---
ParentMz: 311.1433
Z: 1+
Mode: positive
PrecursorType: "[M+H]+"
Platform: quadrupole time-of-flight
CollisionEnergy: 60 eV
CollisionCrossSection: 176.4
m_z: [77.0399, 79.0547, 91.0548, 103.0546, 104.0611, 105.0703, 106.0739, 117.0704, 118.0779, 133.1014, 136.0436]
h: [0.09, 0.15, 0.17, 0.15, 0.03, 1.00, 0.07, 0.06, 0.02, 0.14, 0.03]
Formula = C15H22N2O3S
Diagnostic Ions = 91.0548 = benzyl/tropylium; 77.0399 = phenyl
Rdbe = 6
Name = N-[1-(4-ethylphenyl)ethyl]-1,1-dioxo-1lambda6-thiomorpholine-4-carboxamide
Smiles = CCc1ccc(C(C)NC(=O)N2CCS(=O)(=O)CC2)cc1
